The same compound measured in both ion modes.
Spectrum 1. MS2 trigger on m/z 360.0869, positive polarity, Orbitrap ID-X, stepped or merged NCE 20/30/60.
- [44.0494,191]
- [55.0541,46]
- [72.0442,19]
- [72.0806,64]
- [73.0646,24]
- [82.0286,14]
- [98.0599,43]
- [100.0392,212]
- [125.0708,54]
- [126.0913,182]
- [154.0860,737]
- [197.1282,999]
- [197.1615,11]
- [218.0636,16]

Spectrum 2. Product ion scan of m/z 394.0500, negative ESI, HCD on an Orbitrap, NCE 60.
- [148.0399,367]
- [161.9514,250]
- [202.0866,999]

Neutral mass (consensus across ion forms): 359.0796 from 360.0869 as [M+H]+, 359.0806 from 394.0500 as [M+Cl]-
- Elemental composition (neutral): C15H19Cl2N3O3
- Write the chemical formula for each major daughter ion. from the [M+Cl]- precursor, 161.9514 C5H2Cl2NO-; 148.0399 C8H6NO2-
- Suggested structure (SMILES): CN1CC(C(=O)NC(C)(C)COc2ncc(Cl)cc2Cl)CC1=O
